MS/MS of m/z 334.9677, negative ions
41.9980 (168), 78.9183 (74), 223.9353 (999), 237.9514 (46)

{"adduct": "[M-H]-", "neutral_mass": "335.9746", "formula": "C13H9BrN2O4", "smiles": "O=C1NC(=O)CCC1N1C(=O)c2ccc(Br)cc2C1=O", "instrument": "Orbitrap ID-X", "collision_energy": "NCE 45%"}
